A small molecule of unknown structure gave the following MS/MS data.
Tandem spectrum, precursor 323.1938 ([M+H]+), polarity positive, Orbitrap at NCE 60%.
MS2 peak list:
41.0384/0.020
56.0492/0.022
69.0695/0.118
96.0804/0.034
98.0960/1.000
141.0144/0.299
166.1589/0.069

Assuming [M+H]+, what neutral mass results? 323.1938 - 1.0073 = 322.1865 Da.
Taking C18H24F2N2O from the 11 candidates at 5 ppm (+2.6 ppm error, RDBE 7).
Candidate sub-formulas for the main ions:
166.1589 C11H20N+, loss of C7H5F2NO
141.0144 C7H3F2O+, loss of C11H22N2
98.0960 C6H12N+, loss of C12H13F2NO
96.0804 C6H10N+, loss of C12H15F2NO
69.0695 C5H9+, loss of C13H16F2N2O
Substructures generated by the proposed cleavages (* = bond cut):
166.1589 *CC1CCN(C2CCCC2)CC1
141.0144 *C(=O)c1c(F)cccc1F
69.0695 *C1CCCC1
Formula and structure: C18H24F2N2O; O=C(NCC1CCN(C2CCCC2)CC1)c1c(F)cccc1F
